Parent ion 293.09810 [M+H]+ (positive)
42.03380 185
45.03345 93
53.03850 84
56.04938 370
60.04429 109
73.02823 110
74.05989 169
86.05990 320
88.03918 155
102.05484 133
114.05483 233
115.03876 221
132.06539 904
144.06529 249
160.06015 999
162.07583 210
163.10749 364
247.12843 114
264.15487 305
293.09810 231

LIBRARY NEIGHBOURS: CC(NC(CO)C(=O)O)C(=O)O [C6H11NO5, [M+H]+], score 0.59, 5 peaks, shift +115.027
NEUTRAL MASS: 292.0907
CANDIDATE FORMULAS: C10H16N2O8 (+0.5 ppm), C8H16ClF3N4O2 (-1.9 ppm), C11H15ClF2N4O (+2.0 ppm), C13H21ClO3S (+2.8 ppm), C9H14F2N6OS (-3.3 ppm); 24 CHNOPSFCl formulas within 5 ppm
FORMULA: C10H16N2O8
FRAGMENTS: 160.06015 C6H10NO4+; 132.06539 C5H10NO3+; 56.04938 C3H6N+
CLASS: Carboxylic acids and derivatives / Tetracarboxylic acids and derivatives
NP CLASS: Amino acids and Peptides / Small peptides
NAME: EDTA
SMILES: O=C(O)CN(CCN(CC(=O)O)CC(=O)O)CC(=O)O
REPORTED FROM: Perilla frutescens, Microcystis aeruginosa
INSTRUMENT: Orbitrap ID-X, MSn scans merged into one pseudo-MS2
COLLISION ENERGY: stepped or merged NCE 15/20/40/60
